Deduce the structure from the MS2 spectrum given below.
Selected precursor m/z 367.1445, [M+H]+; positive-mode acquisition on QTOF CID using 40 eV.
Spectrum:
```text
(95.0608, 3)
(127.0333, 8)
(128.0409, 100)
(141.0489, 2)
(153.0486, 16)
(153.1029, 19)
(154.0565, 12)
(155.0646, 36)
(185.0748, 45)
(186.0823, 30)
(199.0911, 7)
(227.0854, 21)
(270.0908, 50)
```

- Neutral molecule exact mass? 366.1362
- Calculated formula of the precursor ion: C16H23N4O4S+
- Ion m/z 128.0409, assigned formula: C5H8N2S+
- Formula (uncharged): C16H22N4O4S
- Which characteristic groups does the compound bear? amide; methoxy; urea; thioether; furan; imidazole
- Identify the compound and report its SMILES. COCCn1c(SCC(=O)NC(=O)NCc2ccco2)nc(C)c1C
